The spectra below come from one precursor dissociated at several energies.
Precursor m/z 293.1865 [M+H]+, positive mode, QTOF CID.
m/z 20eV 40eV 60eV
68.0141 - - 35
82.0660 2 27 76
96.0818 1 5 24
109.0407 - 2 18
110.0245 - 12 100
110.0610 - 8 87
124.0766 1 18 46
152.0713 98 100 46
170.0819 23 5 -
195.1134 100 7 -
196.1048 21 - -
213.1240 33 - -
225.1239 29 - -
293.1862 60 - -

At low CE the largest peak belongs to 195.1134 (C10H15N2O2+); by high CE, 110.0245 (C5H4NO2+) is largest.
{"fragments": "225.1239 C11H17N2O3+; 213.1240 C10H17N2O3+; 195.1134 C10H15N2O2+; 152.0713 C8H10NO2+; 124.0766 C7H10NO+; 110.0610 C6H8NO+; 110.0245 C5H4NO2+; 109.0407 C5H5N2O+", "formula": "C16H24N2O3", "smiles": "C1CCC1C1CN(C(=O)c2nc(C(C)C)oc2C)CCO1"}
